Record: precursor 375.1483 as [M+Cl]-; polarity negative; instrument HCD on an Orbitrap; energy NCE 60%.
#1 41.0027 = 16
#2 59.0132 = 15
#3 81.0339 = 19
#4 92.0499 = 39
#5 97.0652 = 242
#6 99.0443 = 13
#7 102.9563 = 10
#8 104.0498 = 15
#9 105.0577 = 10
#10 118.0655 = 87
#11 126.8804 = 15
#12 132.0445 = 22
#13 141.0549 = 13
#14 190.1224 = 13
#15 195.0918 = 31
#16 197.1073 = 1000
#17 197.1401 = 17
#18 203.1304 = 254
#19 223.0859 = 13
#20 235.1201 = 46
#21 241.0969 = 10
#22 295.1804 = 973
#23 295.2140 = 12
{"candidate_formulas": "C20H24N2O3 (+0.6 ppm), C15H25ClN6O (+3.1 ppm), C18H29O4P (-4.3 ppm); 21 CHNOPSFCl formulas within 5 ppm", "formula": "C20H24N2O3", "smiles": "CC(C)(CC(=O)O)CC(=O)Nc1cccc(CCc2ccncc2)c1"}
